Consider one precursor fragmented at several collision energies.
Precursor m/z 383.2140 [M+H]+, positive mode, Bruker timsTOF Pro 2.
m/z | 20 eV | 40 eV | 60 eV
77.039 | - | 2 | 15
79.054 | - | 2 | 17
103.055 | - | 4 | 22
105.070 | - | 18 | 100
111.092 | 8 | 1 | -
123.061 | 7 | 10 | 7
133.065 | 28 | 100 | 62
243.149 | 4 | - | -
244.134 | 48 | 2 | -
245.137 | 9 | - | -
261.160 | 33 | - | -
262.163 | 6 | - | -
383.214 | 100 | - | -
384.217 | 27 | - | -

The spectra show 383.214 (C23H28FN2O2+) as the strongest signal at low energy, with 105.070 (C8H9+) taking its place at high energy.
FORMULA	C23H27FN2O2
SMILES	Cc1cc(C)cc(C(=O)N2CCCC(C(=O)NC(C)c3ccccc3F)C2)c1
